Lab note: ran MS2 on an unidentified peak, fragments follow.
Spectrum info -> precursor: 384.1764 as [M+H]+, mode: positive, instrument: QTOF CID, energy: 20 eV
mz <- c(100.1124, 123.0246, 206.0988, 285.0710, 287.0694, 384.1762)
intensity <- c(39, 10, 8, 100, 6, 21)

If [M+H]+ is correct, the neutral compound is 384.1764 - 1.0073 = 383.1691 Da.
Elemental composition C18H26FN3O3S (+3.2 ppm, RDBE 7), picked from 75 formulas within 10 ppm.
Assign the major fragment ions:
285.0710 C12H14FN2O3S+, loss of C6H13N
123.0246 C7H4FO+, loss of C11H23N3O2S
100.1124 C6H14N+, loss of C12H13FN2O3S
Fragment-to-structure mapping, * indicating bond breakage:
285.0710 *S(=O)(=O)NC1CCN(C(=O)c2ccccc2F)CC1
123.0246 *C(=O)c1ccccc1F
100.1124 *N1CCCCCC1
In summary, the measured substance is O=C(c1ccccc1F)N1CCC(NS(=O)(=O)N2CCCCCC2)CC1, of composition C18H26FN3O3S.
